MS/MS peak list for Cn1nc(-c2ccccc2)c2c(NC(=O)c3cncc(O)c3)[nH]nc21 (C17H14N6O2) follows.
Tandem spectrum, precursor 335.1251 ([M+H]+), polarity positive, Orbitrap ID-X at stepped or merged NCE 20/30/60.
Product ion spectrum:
dominant (above 30% of base peak)	139.0503 170.0715 197.0824
intermediate (5-30%)	94.0287 95.0366 96.0444 122.0237 335.1251
